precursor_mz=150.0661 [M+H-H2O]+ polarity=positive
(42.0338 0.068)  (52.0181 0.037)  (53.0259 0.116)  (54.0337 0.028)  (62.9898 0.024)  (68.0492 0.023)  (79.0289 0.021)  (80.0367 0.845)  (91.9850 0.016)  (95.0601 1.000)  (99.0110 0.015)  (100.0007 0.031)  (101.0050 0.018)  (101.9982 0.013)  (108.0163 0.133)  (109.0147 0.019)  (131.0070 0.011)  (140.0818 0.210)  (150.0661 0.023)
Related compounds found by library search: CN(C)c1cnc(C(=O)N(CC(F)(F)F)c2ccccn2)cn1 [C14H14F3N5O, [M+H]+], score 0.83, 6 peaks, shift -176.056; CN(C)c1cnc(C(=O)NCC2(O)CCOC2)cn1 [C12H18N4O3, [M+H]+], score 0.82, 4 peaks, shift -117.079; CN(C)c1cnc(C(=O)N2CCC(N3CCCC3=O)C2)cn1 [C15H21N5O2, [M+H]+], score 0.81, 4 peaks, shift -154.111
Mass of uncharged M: 167.0695
Candidate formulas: C7H9N3O2 (-0.5 ppm)
Molecular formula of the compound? C7H9N3O2
MS2 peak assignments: 80.0367 C4H4N2+; 42.0338 C2H4N+
Functional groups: carboxylic acid
Structure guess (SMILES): CN(C)c1cnc(C(=O)O)cn1
Name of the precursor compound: 5-(dimethylamino)pyrazine-2-carboxylic acid
MS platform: Orbitrap ID-X, MSn scans merged into one pseudo-MS2
Collision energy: stepped or merged NCE 20/30/40/60
